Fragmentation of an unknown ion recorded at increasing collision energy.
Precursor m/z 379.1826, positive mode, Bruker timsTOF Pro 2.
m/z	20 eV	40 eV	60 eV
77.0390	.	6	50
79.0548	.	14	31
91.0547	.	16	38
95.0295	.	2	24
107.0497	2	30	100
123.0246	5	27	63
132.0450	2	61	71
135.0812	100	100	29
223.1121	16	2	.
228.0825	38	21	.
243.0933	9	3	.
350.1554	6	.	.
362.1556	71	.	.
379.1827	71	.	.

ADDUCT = [M+H]+
FRAGMENTS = 362.1556 C23H21FNO2+; 228.0825 C14H11FNO+; 223.1121 C16H15O+; 123.0246 C7H4FO+; 107.0497 C7H7O+; 95.0295 C6H4F+; 91.0547 C7H7+; 79.0548 C6H7+
FORMULA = C23H23FN2O2
SMILES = CCOc1cccc(CNCc2cccc(NC(=O)c3ccc(F)cc3)c2)c1
